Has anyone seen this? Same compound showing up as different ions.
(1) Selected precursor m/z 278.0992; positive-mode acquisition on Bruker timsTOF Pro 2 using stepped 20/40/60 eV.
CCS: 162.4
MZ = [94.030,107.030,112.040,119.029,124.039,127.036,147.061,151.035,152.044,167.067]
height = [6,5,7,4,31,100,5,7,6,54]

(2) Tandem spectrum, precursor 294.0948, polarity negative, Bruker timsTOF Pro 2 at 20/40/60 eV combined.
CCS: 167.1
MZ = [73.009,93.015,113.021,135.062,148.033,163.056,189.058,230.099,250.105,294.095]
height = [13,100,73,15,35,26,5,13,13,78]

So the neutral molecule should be 295.1025 from 278.0992 as [M+H-H2O]+, 295.1021 from 294.0948 as [M-H]-.
From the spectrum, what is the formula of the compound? C15H15F2NO3. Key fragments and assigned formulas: from the [M-H]- precursor, 250.105 C14H14F2NO-, 230.099 C14H13FNO-, 113.021 C6H3F2-. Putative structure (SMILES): c1(F)ccc(F)c(C(NC(=O)C2CC2C(=O)O)C2CC2)c1.
